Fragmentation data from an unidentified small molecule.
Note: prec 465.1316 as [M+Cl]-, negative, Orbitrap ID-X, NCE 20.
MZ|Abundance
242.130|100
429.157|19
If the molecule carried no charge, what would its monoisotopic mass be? 430.1617
Identify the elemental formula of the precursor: C22H21ClF3N4O2-
Which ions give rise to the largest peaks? 242.130 C14H16N3O-
Interpret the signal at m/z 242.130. C14H16N3O-
Which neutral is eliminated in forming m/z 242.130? C8H5ClF3NO
Formula: C22H21F3N4O2
What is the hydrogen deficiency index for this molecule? 13
Key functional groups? lactam; urea; benzene ring; piperidine; trifluoromethyl
Connectivity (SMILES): c1cccc(C(F)(F)F)c1NC(=O)N1CCC2(CC1)N=C(c1cccc(C)c1)C(=O)N2
